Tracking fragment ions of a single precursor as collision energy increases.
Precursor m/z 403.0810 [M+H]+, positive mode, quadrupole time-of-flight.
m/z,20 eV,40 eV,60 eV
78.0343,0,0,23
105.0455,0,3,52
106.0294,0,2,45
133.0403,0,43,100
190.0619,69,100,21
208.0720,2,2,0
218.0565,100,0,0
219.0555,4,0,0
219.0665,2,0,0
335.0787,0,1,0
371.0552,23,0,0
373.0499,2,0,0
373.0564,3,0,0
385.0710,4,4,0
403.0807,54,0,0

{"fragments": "371.0552 C17H12ClN4O4+; 218.0565 C10H8N3O3+; 190.0619 C9H8N3O2+", "formula": "C18H15ClN4O5", "smiles": "n1(C)c(=O)c2ccc(C(=O)Nc3cc(C(=O)OC)ccc3Cl)nc2n(C)c1=O"}
